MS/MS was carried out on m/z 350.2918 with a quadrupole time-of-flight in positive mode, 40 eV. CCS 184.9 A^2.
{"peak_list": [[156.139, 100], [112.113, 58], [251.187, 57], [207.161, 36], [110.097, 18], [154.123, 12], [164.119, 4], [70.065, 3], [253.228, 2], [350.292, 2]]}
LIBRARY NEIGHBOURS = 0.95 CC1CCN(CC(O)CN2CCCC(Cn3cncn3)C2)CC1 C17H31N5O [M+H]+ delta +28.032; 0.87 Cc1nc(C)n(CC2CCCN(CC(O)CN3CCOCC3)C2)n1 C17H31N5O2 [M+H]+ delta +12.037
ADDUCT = [M+H]+
CANDIDATE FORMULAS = C19H35N5O (+1.0 ppm), C16H36FN5O2 (-2.2 ppm), C17H40N3O2P (-3.7 ppm), C18H39NO5 (+4.9 ppm), C19H40FNOS (+8.8 ppm); 7 CHNOPSFCl formulas within 10 ppm
FORMULA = C19H35N5O
FRAGMENTS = 251.187 C13H23N4O+; 207.161 C11H19N4+; 164.119 C9H14N3+; 156.139 C9H18NO+; 154.123 C9H16NO+; 112.113 C7H14N+; 110.097 C7H12N+
GROUPS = alcohol; tertiary amine; piperidine
SMILES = Cc1nc(C)n(CC2CCCN(CC(O)CN3CCC(C)CC3)C2)n1
